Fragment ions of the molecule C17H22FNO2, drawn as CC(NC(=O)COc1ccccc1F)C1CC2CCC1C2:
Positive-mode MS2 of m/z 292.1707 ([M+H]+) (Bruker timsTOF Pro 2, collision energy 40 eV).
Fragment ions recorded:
│ Product m/z │ I(rel) │
│ 77.0391 │ 8 │
│ 79.0549 │ 15 │
│ 81.0704 │ 73 │
│ 95.0295 │ 10 │
│ 95.0861 │ 3 │
│ 97.0453 │ 30 │
│ 123.1171 │ 12 │
│ 125.0403 │ 100 │
│ 170.0616 │ 3 │
